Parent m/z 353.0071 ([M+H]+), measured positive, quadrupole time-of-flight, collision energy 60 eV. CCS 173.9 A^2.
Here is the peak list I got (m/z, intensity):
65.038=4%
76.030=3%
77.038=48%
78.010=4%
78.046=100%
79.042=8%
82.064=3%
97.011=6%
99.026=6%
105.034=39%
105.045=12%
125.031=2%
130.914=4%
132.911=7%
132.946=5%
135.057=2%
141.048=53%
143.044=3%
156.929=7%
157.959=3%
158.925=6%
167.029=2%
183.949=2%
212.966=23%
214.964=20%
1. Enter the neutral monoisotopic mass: 351.9993
2. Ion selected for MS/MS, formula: C13H14BrN4OS+
3. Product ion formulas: 141.048 C6H9N2S+, 105.045 C6H5N2+
4. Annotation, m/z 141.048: C6H9N2S+
5. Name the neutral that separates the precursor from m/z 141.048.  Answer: C7H5BrN2O
6. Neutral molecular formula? C13H13BrN4OS
7. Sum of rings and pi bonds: 9
8. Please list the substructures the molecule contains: amide, pyrazole, thiazole, aryl bromide
9. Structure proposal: O=C(Nc1nc2c(s1)CCC2)c1[nH]nc(C2CC2)c1Br
